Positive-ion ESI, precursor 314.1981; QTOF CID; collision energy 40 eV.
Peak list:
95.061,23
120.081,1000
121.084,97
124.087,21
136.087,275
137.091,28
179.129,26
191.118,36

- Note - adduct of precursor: [M+H]+
- Formula: C17H23N5O
- Top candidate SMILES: Cc1ccc(NC(=O)CN(C)Cc2nc(C3CC3)nn2C)cc1
